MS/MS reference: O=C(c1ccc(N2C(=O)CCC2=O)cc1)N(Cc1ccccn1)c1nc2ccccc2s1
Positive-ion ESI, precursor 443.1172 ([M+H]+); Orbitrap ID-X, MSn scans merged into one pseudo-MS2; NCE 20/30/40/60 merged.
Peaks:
strong (>30%): 120.0444 [C7H6NO+] 132.0445 [C8H6NO+] 202.0500 [C11H8NO3+]
medium (5-30%): 51.0230 55.0179 [C3H3O+] 65.0385 92.0495 [C6H6N+] 104.0494 [C7H6N+] 443.1167 [C24H19N4O3S+]
weak (<5%): 77.0385 [C6H5+] 96.0444 146.0602 [C9H8NO+]
